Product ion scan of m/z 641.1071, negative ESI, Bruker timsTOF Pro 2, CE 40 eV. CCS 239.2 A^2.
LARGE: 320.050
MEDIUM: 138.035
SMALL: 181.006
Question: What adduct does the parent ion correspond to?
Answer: [2M-H]-
Question: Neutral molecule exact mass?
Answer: 321.0568
Question: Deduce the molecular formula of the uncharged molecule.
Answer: C16H13ClFNO3
Question: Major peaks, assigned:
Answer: 320.050 C16H12ClFNO3-; 181.006 C9H6ClO2-
Question: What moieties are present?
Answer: carboxylic acid, amide, benzene ring, aryl fluoride, aryl chloride
Question: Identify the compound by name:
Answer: 3-(3-chlorophenyl)-3-[(4-fluorophenyl)formamido]propanoic acid
Question: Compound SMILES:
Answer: O=C(O)CC(NC(=O)c1ccc(F)cc1)c1cccc(Cl)c1
